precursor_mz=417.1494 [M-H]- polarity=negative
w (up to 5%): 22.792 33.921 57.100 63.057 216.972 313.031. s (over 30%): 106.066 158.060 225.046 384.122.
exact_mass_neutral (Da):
418.1562
Give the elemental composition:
C21H26N2O5S
2D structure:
COCC(NC(=O)c1cccc(S(=O)(=O)N(C)c2ccccc2)c1)C1CCCO1
Proposed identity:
N-[2-methoxy-1-(oxolan-2-yl)ethyl]-3-[methyl(phenyl)sulfamoyl]benzamide
Instrument:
Bruker timsTOF Pro 2
CE:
20/40/60 eV combined
Collision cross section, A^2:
216.3
